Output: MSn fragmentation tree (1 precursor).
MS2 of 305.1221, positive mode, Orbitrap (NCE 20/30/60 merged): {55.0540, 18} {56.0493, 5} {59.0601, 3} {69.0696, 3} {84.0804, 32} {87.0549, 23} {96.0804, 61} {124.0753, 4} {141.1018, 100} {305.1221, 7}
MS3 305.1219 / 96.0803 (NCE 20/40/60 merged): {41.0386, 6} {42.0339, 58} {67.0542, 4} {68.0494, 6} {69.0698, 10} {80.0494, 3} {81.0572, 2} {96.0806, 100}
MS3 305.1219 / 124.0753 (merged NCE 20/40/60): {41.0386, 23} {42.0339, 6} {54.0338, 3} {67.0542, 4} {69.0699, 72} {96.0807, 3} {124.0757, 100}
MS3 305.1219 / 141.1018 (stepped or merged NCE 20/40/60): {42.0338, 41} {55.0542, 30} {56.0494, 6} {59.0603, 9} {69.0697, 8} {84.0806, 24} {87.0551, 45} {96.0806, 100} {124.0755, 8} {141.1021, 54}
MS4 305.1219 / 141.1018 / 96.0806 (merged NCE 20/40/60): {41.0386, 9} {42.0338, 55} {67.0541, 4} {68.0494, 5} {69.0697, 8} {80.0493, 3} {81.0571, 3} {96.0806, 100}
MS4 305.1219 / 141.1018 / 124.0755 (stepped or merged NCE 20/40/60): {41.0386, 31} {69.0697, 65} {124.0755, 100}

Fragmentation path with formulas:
C12H16F3N4O2+, minus C6H6F3N3O2 gives C6H10N+
C12H16F3N4O2+, minus C5H6F3N3O gives C7H10NO+
C12H16F3N4O2+, minus C5H3F3N2O gives C7H13N2O+, minus CH3NO gives C6H10N+
C12H16F3N4O2+, minus C5H3F3N2O gives C7H13N2O+, minus H3N gives C7H10NO+
{"adduct": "[M+H]+", "formula": "C12H15F3N4O2", "smiles": "NC(=O)CN1CCC(Oc2nccc(C(F)(F)F)n2)CC1"}
